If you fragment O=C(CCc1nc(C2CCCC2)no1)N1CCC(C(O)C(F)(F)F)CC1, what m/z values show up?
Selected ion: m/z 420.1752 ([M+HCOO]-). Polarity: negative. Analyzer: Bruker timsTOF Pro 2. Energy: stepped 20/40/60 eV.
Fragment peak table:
M/Z,Intensity
98.0239,51
123.0170,23
163.0898,20
179.9982,32
191.0800,20
192.0664,32
304.1669,999
337.0809,80
344.0848,22
374.1686,20
420.1745,861
Collision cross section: 198.1
